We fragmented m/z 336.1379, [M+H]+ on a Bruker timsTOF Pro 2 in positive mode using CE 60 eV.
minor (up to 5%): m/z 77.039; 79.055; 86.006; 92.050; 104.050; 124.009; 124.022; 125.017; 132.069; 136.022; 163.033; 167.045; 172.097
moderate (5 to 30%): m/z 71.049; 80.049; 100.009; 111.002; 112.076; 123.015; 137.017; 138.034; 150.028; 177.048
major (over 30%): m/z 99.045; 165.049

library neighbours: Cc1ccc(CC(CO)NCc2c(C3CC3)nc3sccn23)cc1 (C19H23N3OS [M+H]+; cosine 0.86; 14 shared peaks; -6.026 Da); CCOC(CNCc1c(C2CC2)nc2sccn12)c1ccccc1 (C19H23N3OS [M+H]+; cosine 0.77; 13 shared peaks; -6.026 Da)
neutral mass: 335.1304
formula: C16H21N3O3S
rdbe: 8
smiles: COC(=O)CC1CN(Cc2c(C3CC3)nc3sccn23)CCO1
name: methyl 2-[4-({6-cyclopropylimidazo[2,1-b][1,3]thiazol-5-yl}methyl)morpholin-2-yl]acetate
